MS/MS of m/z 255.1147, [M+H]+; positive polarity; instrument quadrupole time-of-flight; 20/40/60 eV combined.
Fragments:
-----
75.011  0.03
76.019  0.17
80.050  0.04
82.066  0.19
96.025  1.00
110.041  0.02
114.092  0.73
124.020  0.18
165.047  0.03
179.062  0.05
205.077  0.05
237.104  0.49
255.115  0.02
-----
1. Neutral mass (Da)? 254.1067
2. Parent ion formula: C12H16FN2O3+
3. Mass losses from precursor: H2O (water) to 237.104
4. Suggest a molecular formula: C12H15FN2O3
5. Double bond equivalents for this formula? 6
6. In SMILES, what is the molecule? COC1CC(CO)N(C(=O)c2ccc(F)cn2)C1
